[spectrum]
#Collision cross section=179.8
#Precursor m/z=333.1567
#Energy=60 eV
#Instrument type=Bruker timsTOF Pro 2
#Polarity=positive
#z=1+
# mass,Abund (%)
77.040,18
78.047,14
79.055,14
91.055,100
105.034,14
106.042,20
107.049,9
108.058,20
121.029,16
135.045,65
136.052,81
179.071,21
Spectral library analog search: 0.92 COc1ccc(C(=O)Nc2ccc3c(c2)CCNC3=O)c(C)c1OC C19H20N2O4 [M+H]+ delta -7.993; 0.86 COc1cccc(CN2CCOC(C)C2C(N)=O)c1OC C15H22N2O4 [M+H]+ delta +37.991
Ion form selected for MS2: [M+H]+
Predicted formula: C16H20N4O4
Product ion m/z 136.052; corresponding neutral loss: C10H15NO3
Informative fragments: 135.045 = methylenedioxybenzyl or methoxybenzoyl, 105.034 = benzoyl, 77.040 = phenyl
Identify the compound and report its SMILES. COc1ccc(C(=O)NC2CCOC2c2ncn[nH]2)c(C)c1OC
